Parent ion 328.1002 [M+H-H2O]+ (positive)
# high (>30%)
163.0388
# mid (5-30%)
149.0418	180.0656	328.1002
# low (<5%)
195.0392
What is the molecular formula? C18H19NO4S. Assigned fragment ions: 180.0656 C9H10NO3+, 163.0388 C9H7O3+, 149.0418 C9H9S+. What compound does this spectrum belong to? methyl 4-{[(4-hydroxy-4,5,6,7-tetrahydro-1-benzothiophen-4-yl)methyl]carbamoyl}benzoate. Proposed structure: COC(=O)c1ccc(C(=O)NCC2(O)CCCc3sccc32)cc1. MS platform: Orbitrap ID-X. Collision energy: NCE 30.
